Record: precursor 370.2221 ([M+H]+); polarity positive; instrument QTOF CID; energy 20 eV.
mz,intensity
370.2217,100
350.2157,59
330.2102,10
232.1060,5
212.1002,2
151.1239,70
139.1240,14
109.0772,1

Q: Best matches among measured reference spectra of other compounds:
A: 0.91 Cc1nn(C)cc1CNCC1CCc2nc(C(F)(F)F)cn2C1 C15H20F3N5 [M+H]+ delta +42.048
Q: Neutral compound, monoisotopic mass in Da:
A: 369.2140
Q: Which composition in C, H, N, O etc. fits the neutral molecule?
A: C18H26F3N5
Q: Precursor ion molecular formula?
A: C18H27F3N5+
Q: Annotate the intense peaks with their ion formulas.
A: 350.2157 C18H26F2N5+; 151.1239 C9H15N2+; 139.1240 C8H15N2+
Q: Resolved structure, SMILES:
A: CCCn1nc(C)c(CNCC2CCc3nc(C(F)(F)F)cn3C2)c1C
